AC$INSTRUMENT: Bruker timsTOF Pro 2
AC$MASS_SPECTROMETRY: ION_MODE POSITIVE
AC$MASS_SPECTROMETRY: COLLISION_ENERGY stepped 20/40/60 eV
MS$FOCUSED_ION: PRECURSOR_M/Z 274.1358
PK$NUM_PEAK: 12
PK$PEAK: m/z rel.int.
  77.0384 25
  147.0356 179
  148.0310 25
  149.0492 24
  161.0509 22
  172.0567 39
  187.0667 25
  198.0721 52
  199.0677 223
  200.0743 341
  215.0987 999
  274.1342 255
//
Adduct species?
[M+H-H2O]+
If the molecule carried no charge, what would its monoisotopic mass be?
291.1383
Peak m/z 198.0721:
C13H9FN+
Determine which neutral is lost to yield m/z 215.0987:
C2H5NO
Provide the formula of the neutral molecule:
C15H18FN3O2
Which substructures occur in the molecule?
amide, alcohol, aniline nitrogen, nitrile, benzene ring, piperidine, aryl fluoride
Structure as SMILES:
CNC(=O)CC1(O)CCCN(c2ccc(F)cc2C#N)C1
Putative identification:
2-[1-(2-cyano-4-fluorophenyl)-3-hydroxypiperidin-3-yl]-N-methylacetamide
